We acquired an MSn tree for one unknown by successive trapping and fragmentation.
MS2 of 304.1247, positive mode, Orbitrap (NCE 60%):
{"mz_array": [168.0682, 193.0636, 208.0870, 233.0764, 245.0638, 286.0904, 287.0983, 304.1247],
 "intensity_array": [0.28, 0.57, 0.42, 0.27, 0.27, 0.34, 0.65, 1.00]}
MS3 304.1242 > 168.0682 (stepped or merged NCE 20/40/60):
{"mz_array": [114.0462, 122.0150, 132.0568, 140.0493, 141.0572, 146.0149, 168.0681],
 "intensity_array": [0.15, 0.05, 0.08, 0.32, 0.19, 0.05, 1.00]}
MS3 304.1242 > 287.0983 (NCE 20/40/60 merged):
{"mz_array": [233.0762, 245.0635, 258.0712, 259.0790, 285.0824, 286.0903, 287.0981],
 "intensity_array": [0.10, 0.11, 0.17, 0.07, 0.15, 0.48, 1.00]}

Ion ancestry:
C19H15FN3+ -(C8H7FN)-> C11H8N2+
C19H15FN3+ -(H3N)-> C19H12FN2+
Q: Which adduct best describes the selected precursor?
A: [M+H]+
Q: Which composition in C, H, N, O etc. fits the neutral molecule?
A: C19H14FN3
Q: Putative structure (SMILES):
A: Cc1ccc(-c2cc(-c3ccc(F)cc3)nc(N)c2C#N)cc1
